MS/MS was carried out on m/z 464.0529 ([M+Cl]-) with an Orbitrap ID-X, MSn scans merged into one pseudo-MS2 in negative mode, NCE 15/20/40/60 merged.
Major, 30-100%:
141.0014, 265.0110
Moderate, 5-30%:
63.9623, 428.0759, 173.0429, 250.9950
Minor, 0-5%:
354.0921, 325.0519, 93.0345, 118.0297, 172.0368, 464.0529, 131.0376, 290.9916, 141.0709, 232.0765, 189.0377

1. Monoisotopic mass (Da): 429.0817
2. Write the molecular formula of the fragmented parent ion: C20H19ClN3O4S2-
3. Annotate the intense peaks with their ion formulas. 265.0110 C11H9N2O2S2-, 141.0014 C6H5O2S-, 63.9623 O2S-
4. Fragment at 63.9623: O2S-
5. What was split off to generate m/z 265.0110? C9H10ClNO2
6. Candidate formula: C20H19N3O4S2
7. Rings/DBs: 13
8. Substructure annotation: amide, sulfone, thioether, benzene ring
9. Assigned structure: CCOc1ccc(NC(=O)CSc2ccc(S(=O)(=O)c3ccccc3)nn2)cc1
10. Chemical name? 2-{[6-(BENZENESULFONYL)PYRIDAZIN-3-YL]SULFANYL}-N-(4-ETHOXYPHENYL)ACETAMIDE
